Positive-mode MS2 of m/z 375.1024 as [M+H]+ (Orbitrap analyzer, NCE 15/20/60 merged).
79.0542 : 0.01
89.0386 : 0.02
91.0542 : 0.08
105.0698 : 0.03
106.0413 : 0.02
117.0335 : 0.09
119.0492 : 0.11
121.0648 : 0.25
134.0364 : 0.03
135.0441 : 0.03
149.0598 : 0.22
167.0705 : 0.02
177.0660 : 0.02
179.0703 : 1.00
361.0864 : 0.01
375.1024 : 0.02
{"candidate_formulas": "C14H25F2O3PS2 (+0.1 ppm), C11H16ClFN10S (-0.4 ppm), C16H12F2N6O3 (+3.3 ppm), C18H18N2O5S (+4.0 ppm); 72 CHNOPSFCl formulas within 5 ppm", "formula": "C18H18N2O5S", "fragments": "179.0703 C10H11O3+; 149.0598 C9H9O2+; 121.0648 C8H9O+", "rdbe": "11", "smiles": "COC(=O)c1ccc(OC)c(CN2C=NS(=O)(=O)c3ccc(C)cc32)c1"}
